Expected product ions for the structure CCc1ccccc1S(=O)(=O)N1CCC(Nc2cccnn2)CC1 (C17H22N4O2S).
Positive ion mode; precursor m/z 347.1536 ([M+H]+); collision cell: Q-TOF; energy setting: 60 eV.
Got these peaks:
77.0397:32 79.0553:33 82.0659:6 96.0564:14 103.0550:35 105.0709:100 122.0720:3
CCS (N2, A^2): 178.6
